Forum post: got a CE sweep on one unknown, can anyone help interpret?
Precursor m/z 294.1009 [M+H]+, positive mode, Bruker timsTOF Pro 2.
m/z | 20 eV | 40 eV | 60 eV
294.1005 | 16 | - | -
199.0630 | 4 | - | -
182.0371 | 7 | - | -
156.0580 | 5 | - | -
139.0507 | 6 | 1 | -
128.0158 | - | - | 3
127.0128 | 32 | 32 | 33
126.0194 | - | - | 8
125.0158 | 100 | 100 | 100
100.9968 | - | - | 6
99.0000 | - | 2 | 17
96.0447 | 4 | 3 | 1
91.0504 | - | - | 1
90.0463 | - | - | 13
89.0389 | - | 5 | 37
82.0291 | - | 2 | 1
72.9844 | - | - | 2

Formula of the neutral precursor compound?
C14H16ClN3O2
Structure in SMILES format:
Cc1cc(CNC(=O)N(C)Cc2cccc(Cl)c2)on1
